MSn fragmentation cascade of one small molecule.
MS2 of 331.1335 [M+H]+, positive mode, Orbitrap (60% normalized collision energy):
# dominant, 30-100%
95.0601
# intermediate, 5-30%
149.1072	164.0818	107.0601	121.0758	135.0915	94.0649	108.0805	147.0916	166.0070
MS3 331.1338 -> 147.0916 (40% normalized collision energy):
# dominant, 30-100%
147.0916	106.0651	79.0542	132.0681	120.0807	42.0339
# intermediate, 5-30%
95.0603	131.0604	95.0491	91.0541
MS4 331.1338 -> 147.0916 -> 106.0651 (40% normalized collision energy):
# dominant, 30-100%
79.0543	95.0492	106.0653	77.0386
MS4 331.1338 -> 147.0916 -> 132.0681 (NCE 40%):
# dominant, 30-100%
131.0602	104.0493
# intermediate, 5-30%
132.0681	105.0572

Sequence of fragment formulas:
C15H19N6OS+ -(C6H8N4OS)-> C9H11N2+ -(C2H3N)-> C7H8N+
C15H19N6OS+ -(C6H8N4OS)-> C9H11N2+ -(CH3)-> C8H8N2+
Which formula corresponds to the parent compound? C15H18N6OS
Molecular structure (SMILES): C1CC(c2cnn(C)c2)CCN1C(=O)Nc1snc(C)c1C#N
